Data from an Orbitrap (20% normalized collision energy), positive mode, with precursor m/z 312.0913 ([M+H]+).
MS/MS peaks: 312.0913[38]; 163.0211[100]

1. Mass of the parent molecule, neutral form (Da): 311.0841
2. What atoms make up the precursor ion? C15H14N5OS+
3. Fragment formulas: 163.0211 C9H7OS+
4. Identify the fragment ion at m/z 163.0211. C9H7OS+
5. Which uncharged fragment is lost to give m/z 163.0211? C6H7N5
6. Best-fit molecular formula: C15H13N5OS
7. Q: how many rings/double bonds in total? 12
8. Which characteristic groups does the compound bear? furan; thiophene; pyrimidine
9. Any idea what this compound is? N-{[4-(furan-2-yl)thiophen-2-yl]methyl}-5-methyl-[1,2,4]triazolo[1,5-a]pyrimidin-7-amine
10. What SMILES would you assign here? c1(NCc2cc(-c3ccco3)cs2)cc(C)nc2ncnn12
